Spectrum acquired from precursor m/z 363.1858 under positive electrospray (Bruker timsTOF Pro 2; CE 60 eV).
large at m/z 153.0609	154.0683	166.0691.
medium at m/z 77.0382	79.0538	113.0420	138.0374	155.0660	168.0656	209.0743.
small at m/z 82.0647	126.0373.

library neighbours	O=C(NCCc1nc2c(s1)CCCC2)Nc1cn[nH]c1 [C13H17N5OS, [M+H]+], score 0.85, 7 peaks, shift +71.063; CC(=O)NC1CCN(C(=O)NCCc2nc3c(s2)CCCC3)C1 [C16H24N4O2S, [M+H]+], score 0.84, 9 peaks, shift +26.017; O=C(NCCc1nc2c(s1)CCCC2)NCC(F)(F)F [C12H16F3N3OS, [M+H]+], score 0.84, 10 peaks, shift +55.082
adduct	[M+H]+
formula	C18H26N4O2S
fragments	209.0743 C10H13N2OS+; 166.0691 C9H12NS+; 154.0683 C8H12NS+; 153.0609 C8H11NS+; 138.0374 C7H8NS+
smiles	O=C1CCC(NC(=O)NCCc2nc3c(s2)CCCC3)C2(CCC2)N1
